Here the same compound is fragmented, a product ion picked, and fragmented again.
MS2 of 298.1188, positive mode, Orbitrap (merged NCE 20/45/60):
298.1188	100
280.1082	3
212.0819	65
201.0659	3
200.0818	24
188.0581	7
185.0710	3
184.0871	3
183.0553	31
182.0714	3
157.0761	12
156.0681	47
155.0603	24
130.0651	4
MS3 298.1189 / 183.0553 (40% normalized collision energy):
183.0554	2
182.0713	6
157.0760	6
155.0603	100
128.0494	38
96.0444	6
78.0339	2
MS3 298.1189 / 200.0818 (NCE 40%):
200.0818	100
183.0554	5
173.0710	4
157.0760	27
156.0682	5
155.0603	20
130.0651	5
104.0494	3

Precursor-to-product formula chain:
C16H16N3O3+, minus C5H9NO2 gives C11H7N2O+
C16H16N3O3+, minus C5H6O2 gives C11H10N3O+
So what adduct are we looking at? [M+H]+
What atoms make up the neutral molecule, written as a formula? C16H15N3O3
Annotated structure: O=C(NCC1(C(=O)O)CC1)c1ccc(-c2ccccn2)nc1
